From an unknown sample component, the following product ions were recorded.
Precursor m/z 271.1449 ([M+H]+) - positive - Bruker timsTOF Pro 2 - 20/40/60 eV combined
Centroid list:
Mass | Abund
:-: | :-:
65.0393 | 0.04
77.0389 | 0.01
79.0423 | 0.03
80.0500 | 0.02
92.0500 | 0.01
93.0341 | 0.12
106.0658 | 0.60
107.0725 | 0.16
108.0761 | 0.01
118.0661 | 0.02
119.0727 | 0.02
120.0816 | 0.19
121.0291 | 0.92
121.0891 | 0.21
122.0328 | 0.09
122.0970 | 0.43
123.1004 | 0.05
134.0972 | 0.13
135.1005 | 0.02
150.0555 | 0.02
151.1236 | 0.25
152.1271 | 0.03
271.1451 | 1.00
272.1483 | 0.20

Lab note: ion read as [M+H]+, so M = 271.1449 - 1.0073 = 270.1376 Da.
At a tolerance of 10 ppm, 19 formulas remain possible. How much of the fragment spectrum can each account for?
C9H18N8S +0.4 ppm, 80%
C13H19FN2O3 -1.3 ppm, 84%
C16H18N2O2 +2.9 ppm, 84%
C13H22N2O2S -9.5 ppm, 84%
Tie-break: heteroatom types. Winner C16H18N2O2 (+2.9 ppm, RDBE 9); runner-up C13H19FN2O3 needs more element kinds.
Subformula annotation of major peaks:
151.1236 C9H15N2+, loss of C7H4O2
134.0972 C9H12N+, loss of C7H7NO2
122.0970 C8H12N+, loss of C8H7NO2
121.0891 C8H11N+, loss of C8H8NO2
121.0291 C7H5O2+, loss of C9H14N2
120.0816 C8H10N+, loss of C8H9NO2
106.0658 C7H8N+, loss of C9H11NO2
93.0341 C6H5O+, loss of C10H14N2O
65.0393 C5H5+, loss of C11H14N2O2
Candidate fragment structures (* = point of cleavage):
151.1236 *NCC(C)(C)c1ccncc1
134.0972 *CC(C)(C)c1ccncc1
122.0970 *C(C)(C)c1ccncc1
121.0891 *C(C)(C)c1ccncc1
Verdict: 2-hydroxy-N-[2-methyl-2-(pyridin-4-yl)propyl]benzamide, formula C16H18N2O2, SMILES CC(C)(CNC(=O)c1ccccc1O)c1ccncc1.
